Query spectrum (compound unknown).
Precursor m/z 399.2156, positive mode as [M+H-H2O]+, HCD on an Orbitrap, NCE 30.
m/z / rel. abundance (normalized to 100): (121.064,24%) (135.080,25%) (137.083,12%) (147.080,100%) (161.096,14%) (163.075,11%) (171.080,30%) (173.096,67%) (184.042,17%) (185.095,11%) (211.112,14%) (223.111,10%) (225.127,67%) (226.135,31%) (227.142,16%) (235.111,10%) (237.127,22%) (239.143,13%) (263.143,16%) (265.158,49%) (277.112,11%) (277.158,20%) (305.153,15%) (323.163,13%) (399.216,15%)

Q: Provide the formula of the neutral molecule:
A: C24H32O6
Q: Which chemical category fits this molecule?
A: Steroids and steroid derivatives / Hydroxysteroids
Q: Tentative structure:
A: CC1(C)OC2CC3C4CCC5=CC(=O)C=CC5(C)C4C(O)CC3(C)C2(C(=O)CO)O1
Q: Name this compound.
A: Desonide
